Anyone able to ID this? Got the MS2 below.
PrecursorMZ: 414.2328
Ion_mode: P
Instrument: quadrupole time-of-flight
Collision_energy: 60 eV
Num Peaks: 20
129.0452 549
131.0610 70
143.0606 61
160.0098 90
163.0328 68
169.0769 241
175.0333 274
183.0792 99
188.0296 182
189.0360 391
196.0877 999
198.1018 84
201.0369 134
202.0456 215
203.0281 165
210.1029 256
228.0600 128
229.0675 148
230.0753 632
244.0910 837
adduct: [M+H]+
precursor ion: C22H32N5OS+
formula: C22H31N5OS
groups: amide, tertiary amine, aniline nitrogen, thioether, benzene ring, pyrrolidine
smiles: CCN(CC)C1CCN(C(=O)CSc2nc3ccccc3nc2N2CCCC2)C1
name: 1-[3-(diethylamino)pyrrolidin-1-yl]-2-{[3-(pyrrolidin-1-yl)quinoxalin-2-yl]sulfanyl}ethan-1-one
